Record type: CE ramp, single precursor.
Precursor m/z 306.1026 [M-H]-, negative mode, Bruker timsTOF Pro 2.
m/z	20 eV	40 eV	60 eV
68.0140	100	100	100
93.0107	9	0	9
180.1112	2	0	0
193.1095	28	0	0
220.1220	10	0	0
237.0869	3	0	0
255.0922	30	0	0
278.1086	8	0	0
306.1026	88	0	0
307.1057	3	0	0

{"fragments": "68.0140 C3H2NO-", "formula": "C13H17N5O2S", "smiles": "CCCN1CC(CNc2nnc(-c3ccon3)s2)CC1=O", "name": "4-({[5-(1,2-oxazol-3-yl)-1,3,4-thiadiazol-2-yl]amino}methyl)-1-propylpyrrolidin-2-one"}
